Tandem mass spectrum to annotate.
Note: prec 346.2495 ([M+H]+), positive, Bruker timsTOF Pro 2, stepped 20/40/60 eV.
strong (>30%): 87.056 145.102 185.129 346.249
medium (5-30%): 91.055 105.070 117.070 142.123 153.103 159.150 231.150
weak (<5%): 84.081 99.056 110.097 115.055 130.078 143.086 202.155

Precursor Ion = C20H32N3O2+
Fragments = 185.129 C9H17N2O2+; 159.150 C8H19N2O+; 145.102 C11H13+; 142.123 C8H16NO+; 87.056 C3H7N2O+
Diagnostic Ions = 91.055 = benzyl/tropylium
Formula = C20H31N3O2
Rdbe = 7
Smiles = O=C(NCCN1CCC(OC)CC1)NC1CCCCc2ccccc21
